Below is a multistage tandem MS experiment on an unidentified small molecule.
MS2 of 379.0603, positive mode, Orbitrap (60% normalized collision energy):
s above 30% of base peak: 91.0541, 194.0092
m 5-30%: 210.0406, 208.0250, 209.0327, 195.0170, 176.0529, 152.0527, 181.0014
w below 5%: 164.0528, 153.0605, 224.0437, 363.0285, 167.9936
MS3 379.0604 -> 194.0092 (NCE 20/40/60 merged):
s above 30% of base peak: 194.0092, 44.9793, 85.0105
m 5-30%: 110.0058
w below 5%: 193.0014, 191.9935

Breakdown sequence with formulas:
C17H19N2O2S3+ -(C8H11NO2S)-> C9H8NS2+
Question: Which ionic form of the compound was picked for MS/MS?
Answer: [M+H]+
Question: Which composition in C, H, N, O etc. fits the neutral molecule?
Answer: C17H18N2O2S3
Question: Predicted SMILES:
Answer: C(C)(C)c1csc(-c2csc(S(=O)(=O)NCc3ccccc3)c2)n1
Question: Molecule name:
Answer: N-BENZYL-4-[4-(PROPAN-2-YL)-1,3-THIAZOL-2-YL]THIOPHENE-2-SULFONAMIDE
